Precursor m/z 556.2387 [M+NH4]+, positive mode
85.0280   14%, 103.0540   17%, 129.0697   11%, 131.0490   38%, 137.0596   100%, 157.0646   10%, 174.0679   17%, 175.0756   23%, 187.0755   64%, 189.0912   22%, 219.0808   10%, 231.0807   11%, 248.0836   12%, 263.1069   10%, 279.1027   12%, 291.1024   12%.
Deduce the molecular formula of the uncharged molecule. C26H34O12. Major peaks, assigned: 187.0755 C12H11O2+, 137.0596 C8H9O2+, 131.0490 C9H7O+. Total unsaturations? 10. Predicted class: Lignan glycosides. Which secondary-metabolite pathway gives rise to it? Shikimates and Phenylpropanoids / Lignans / Furanoid lignans. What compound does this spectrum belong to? Olivil 4'-O-beta-D-glucopyranoside. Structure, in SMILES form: COc1cc(CC2(O)COC(c3ccc(OC4OC(CO)C(O)C(O)C4O)c(OC)c3)C2CO)ccc1O. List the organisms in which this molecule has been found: Eucommia ulmoides, Cerbera manghas. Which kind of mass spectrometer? Orbitrap ID-X. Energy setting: NCE 60%.
